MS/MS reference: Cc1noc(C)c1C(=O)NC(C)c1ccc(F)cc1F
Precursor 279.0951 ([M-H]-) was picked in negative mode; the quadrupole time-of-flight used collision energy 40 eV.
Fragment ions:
strong (>30%): 93.0147 [C6H2F-] 106.0176 [C5H2N2O-] 162.0364 [C9H5FNO-] 121.0404 [C6H5N2O-] 113.0207 [C6H3F2-] 82.0294 [C4H4NO-]
medium (5-30%): 176.0520 96.0457 [C5H6NO-] 73.0083 [C6H-] 77.0406 81.0220 [C4H3NO-] 135.0261
CCS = 172.2
